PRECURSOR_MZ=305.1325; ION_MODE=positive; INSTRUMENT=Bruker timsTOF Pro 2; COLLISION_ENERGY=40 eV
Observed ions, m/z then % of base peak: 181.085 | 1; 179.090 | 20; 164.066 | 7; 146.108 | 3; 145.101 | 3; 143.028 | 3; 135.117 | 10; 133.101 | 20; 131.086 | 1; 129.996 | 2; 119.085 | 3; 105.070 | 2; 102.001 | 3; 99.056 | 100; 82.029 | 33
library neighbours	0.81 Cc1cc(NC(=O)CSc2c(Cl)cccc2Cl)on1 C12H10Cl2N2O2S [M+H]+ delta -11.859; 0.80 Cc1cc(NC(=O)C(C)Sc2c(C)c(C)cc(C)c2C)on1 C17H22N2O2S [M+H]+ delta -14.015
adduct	[M+H]+
formula	C16H20N2O2S
fragments	133.101 C10H13+, 99.056 C4H7N2O+, 82.029 C4H4NO+
smiles	Cc1cc(NC(=O)CSc2c(C)c(C)cc(C)c2C)on1
